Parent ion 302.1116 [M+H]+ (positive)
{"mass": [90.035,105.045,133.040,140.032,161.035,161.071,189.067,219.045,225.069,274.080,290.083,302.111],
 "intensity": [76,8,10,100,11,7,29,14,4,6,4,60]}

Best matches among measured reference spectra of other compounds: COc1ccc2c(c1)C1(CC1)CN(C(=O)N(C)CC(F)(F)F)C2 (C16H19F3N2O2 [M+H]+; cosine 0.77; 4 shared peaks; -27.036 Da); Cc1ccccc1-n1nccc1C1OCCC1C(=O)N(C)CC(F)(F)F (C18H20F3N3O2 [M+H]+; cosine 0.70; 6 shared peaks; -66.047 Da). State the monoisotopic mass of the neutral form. 301.1038. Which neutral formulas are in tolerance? C13H14F3N3O2 (+1.7 ppm), C18H17ClFN (+3.2 ppm), C11H13F6N3 (+9.8 ppm); 37 CHNOPSFCl formulas within 10 ppm. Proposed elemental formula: C13H14F3N3O2. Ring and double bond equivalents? 7. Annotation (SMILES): CCn1c(=O)[nH]c2cc(C(=O)N(C)CC(F)(F)F)ccc21. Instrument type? Bruker timsTOF Pro 2. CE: stepped 20/40/60 eV. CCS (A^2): 165.1.
